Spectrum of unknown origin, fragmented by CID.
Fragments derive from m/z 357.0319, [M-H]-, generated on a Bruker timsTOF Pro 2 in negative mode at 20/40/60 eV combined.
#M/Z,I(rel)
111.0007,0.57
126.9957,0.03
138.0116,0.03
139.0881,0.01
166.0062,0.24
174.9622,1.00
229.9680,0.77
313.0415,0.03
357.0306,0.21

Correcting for [M-H]-, the parent compound comes out at 357.0319 + 1.0073 = 358.0392 Da.
Of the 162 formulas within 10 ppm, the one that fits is C14H15ClN2O5S (+0.4 ppm, RDBE 8).
Fragment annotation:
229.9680 C8H5ClNO3S-, loss of C6H9NO2
174.9622 C6H4ClO2S-, loss of C8H10N2O3
126.9957 C6H4ClO-, loss of C8H10N2O4S
111.0007 C6H4Cl-, loss of C8H10N2O5S
Structure: O=C(O)c1ccc(S(=O)(=O)N2CC(=O)N(CC3CC3)C2)c(Cl)c1 (C14H15ClN2O5S).
